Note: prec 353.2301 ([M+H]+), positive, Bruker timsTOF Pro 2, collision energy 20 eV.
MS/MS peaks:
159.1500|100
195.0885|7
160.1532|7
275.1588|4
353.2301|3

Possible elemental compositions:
C16H28N6O3 (+1.5 ppm), C10H29N10O2P (+4.4 ppm), C21H28N4O (-9.9 ppm); 28 CHNOPSFCl formulas within 10 ppm
Top-ranked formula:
C16H28N6O3
What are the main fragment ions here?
275.1588 C13H19N6O+; 195.0885 C8H11N4O2+; 159.1500 C8H19N2O+
Loss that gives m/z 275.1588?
C3H10O2
Anyone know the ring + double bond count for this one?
6
What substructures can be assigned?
methoxy, tertiary amine, urea, piperazine
Deduced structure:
COCCN1CCN(C(=O)NCc2nnc(C3CCCO3)[nH]2)CC1C
